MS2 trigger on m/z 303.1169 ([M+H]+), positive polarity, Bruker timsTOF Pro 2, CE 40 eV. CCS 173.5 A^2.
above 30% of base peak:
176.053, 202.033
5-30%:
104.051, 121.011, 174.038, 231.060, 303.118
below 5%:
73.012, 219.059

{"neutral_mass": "302.1089", "precursor_ion": "C16H19N2O2S+", "fragments": "231.060 C12H11N2OS+, 202.033 C11H8NOS+, 176.053 C10H10NS+, 174.038 C10H8NS+", "formula": "C16H18N2O2S", "rdbe": "9", "groups": "amide; benzene ring; thiazole", "name": "4-methyl-N-[(oxolan-3-yl)methyl]-2-phenyl-1,3-thiazole-5-carboxamide", "smiles": "C(NC(=O)c1sc(-c2ccccc2)nc1C)C1CCOC1"}
